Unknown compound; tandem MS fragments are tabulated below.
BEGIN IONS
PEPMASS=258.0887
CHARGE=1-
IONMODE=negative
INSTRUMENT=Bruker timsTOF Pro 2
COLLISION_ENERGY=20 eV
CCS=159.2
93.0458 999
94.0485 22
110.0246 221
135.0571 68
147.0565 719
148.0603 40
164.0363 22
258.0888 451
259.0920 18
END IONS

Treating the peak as [M-H]- leaves a neutral of 258.0887 + 1.0073 = 259.0960 Da.
Within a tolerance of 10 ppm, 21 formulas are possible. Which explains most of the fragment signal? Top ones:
C13H13N3O3 +1.1 ppm, 96%
C10H14FN3O4 -3.3 ppm, 98%
C8H14ClN7O +4.4 ppm, 96%
C7H14N7O2P +5.1 ppm, 99%
C11H10FN7 -8.5 ppm, 83%
Parsimony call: C13H13N3O3 (+1.1 ppm, RDBE 9) beats C7H14N7O2P, which covers the fragments equally but needs more heteroatom kinds.
MS2 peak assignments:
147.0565 C8H7N2O-, loss of C5H5NO2
135.0571 C7H7N2O-, loss of C6H5NO2
110.0246 C5H4NO2-, loss of C8H8N2O
93.0458 C5H5N2-, loss of C8H7NO3
These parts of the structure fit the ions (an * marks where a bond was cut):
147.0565 *CCC(=O)Nc1ccncc1
135.0571 *CC(=O)Nc1ccncc1
110.0246 *NC(=O)c1ccoc1
93.0458 *Nc1ccncc1
The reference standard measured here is 3-[(furan-3-yl)formamido]-N-(pyridin-4-yl)propanamide, C13H13N3O3, O=C(CCNC(=O)c1ccoc1)Nc1ccncc1.
